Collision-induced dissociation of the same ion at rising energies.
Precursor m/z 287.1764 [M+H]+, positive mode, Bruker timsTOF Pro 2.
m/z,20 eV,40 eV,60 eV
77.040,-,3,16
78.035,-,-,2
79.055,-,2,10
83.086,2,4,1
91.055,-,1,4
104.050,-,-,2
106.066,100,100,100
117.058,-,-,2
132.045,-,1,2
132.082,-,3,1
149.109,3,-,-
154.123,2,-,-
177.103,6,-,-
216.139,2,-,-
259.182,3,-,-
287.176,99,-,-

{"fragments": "106.066 C7H8N+, 77.040 C6H5+", "formula": "C17H22N2O2", "smiles": "C=C(C)CC(C)C(=O)N1Cc2ccccc2NC(=O)C1C"}
